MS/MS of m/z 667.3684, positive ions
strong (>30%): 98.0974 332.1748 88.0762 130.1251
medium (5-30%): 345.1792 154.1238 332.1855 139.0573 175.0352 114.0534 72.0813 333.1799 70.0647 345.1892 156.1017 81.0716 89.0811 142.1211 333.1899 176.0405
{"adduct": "[2M+Na]+", "formula": "C17H26N2O4", "fragments": "345.1792 C17H26N2NaO4+, 98.0974 C6H12N+, 88.0762 C4H10NO+", "smiles": "COc1cc(CCNC(=O)N2CCC(C)OC(C)C2)ccc1O", "instrument": "Bruker timsTOF Pro 2", "collision_energy": "60 eV", "ccs": "243.6"}
